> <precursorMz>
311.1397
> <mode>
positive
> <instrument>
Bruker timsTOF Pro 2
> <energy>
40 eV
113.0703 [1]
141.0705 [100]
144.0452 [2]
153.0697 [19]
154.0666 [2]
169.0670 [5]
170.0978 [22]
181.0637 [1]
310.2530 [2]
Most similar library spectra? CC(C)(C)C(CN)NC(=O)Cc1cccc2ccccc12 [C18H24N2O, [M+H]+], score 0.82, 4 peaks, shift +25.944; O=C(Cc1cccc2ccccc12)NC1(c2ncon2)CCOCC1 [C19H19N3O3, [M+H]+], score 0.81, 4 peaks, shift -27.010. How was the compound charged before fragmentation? [M+H-NH3]+. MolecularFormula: C18H21N3O3. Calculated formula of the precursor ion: C18H19N2O3+. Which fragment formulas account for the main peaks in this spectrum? 170.0978 C12H12N+, 153.0697 C12H9+, 141.0705 C11H9+. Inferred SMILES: CCN(CC(N)=O)C(=O)CNC(=O)Cc1cccc2ccccc12. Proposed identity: N-(carbamoylmethyl)-N-ethyl-2-[2-(naphthalen-1-yl)acetamido]acetamide.
